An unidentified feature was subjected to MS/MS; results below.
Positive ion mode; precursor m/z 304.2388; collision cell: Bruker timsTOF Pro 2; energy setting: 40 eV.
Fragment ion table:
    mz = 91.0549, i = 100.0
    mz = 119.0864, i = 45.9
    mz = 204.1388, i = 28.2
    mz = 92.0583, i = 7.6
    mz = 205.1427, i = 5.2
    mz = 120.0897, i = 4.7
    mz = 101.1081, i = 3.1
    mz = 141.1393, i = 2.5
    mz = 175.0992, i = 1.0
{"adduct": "[M+H]+", "formula": "C18H29N3O", "smiles": "CCC(C(=O)NCC(C)N1CCN(C)CC1)c1ccccc1"}
